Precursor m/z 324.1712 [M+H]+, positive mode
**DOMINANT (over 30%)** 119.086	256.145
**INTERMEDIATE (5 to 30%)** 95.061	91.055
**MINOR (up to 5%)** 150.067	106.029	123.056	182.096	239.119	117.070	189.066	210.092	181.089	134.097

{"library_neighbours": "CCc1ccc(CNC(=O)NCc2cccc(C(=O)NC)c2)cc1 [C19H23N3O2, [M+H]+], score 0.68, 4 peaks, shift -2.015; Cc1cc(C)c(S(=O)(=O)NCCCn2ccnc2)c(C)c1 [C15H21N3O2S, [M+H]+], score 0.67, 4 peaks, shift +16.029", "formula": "C19H21N3O2", "rdbe": "11", "smiles": "N(Cc1cc(C)cc(C)c1)C(=O)c1ccnc(NC(=O)C2CC2)c1", "name": "2-cyclopropaneamido-N-[(3,5-dimethylphenyl)methyl]pyridine-4-carboxamide", "instrument": "Bruker timsTOF Pro 2", "collision_energy": "40 eV", "ccs": "194.1"}
